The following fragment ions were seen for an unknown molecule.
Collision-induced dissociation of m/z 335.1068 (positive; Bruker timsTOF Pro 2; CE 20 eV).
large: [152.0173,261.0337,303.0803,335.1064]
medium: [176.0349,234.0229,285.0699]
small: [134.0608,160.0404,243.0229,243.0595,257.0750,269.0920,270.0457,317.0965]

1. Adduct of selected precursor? [M+H]+
2. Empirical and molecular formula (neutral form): C16H18N2O4S
3. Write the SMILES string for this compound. COCc1cc(NC(=O)c2scnc2C(C)C)cc(C(=O)O)c1
